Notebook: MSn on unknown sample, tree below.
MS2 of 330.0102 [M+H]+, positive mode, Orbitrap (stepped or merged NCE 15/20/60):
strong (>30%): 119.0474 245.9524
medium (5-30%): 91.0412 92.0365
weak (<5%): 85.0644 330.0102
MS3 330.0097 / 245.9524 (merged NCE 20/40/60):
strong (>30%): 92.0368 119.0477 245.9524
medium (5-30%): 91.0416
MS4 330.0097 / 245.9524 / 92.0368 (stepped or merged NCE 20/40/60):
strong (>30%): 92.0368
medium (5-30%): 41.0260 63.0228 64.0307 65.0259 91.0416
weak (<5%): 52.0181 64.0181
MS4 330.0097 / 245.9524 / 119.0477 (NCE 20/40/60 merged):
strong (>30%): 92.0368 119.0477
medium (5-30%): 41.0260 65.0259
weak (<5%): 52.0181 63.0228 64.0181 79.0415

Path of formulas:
C11H13IN3O+, minus C5H8O gives C6H5IN3+, minus I gives C6H5N3+
Q: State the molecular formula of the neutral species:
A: C11H12IN3O
Q: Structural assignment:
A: Ic1nn(C2CCCCO2)c2cccnc12
